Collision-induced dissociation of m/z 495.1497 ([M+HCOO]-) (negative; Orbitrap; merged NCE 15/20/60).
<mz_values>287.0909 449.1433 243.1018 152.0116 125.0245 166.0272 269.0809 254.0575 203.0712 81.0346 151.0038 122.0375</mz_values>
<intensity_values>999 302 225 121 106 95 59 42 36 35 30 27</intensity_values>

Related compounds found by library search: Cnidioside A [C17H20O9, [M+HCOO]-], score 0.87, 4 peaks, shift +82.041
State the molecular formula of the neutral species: C22H26O10
For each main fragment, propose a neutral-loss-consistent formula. 449.1433 C22H25O10-; 287.0909 C16H15O5-; 243.1018 C15H15O3-; 166.0272 C8H6O4-; 125.0245 C6H5O3-
Predicted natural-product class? Shikimates and Phenylpropanoids; Flavonoids
Identified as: Asebotin
Give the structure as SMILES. COc1cc(O)c(C(=O)CCc2ccc(O)cc2)c(OC2OC(CO)C(O)C(O)C2O)c1
